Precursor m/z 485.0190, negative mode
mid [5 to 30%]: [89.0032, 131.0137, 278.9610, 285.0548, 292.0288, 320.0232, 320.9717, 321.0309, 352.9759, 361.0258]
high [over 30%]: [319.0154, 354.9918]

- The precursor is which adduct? [M-H]-
- Neutral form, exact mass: 486.0273
- Neutral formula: C24H16Cl2O7
- Product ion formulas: 354.9918 C19H9Cl2O3-; 352.9759 C19H7Cl2O3-; 320.9717 C15H7Cl2O4-; 278.9610 C13H5Cl2O3-; 131.0137 C8H3O2-; 89.0032 C6HO-
- State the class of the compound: 1-benzopyrans
- Report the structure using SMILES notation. CC(=O)Oc1cc2c(cc1Cl)C(c1ccccc1C(=O)O)c1cc(Cl)c(OC(C)=O)cc1O2
- Which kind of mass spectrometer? Orbitrap ID-X
- CE: 60% (normalized)
